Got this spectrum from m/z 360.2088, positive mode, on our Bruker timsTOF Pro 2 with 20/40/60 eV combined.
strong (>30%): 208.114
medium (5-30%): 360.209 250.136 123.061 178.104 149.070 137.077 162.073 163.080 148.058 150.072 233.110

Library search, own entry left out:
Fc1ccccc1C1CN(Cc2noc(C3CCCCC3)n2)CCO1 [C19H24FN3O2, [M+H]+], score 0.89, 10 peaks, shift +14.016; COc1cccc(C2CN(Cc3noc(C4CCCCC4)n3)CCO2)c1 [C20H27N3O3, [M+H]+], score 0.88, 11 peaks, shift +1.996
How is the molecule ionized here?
[M+H]+
Mass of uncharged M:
359.2009
Formulas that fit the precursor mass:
C15H29F4N3S (-0.9 ppm), C20H26FN3O2 (+1.7 ppm), C10H30N7O5P (-8.6 ppm), C16H22FN9 (+9.2 ppm), C25H26FN (-9.5 ppm); 43 CHNOPSFCl formulas within 10 ppm
So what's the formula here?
C20H26FN3O2
Can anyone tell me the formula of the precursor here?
C20H27FN3O2+
Detected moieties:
tertiary amine; benzene ring; morpholine; aryl fluoride
Give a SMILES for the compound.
Cc1cc(C2CN(Cc3noc(C4CCCCC4)n3)CCO2)ccc1F
